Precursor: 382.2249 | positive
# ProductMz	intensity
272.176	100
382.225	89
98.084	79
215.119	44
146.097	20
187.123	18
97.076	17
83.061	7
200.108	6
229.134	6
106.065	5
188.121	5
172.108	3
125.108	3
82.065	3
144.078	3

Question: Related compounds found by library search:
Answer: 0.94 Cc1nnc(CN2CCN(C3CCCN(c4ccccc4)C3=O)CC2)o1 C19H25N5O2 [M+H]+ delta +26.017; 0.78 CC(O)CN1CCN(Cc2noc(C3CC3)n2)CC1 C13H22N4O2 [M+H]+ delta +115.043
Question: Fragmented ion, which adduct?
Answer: [M+H]+
Question: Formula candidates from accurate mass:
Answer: C21H27N5O2 (+3.0 ppm), C18H37ClNO3P (-6.1 ppm), C16H27F4N5O (+6.4 ppm), C16H25F2N9 (-6.5 ppm), C18H33F2NO3S (+7.1 ppm); 35 CHNOPSFCl formulas within 10 ppm
Question: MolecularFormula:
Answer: C21H27N5O2
Question: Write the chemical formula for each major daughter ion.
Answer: 272.176 C16H22N3O+; 215.119 C13H15N2O+; 200.108 C13H14NO+; 187.123 C12H15N2+; 146.097 C10H12N+; 98.084 C5H10N2+; 97.076 C5H9N2+; 83.061 C4H7N2+
Question: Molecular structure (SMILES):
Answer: c1ccccc1N1CCCC(N2CCN(Cc3nnc(C4CC4)o3)CC2)C1=O
Question: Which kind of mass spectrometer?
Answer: Bruker timsTOF Pro 2
Question: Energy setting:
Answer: stepped 20/40/60 eV
Question: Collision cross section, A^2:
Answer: 198.7
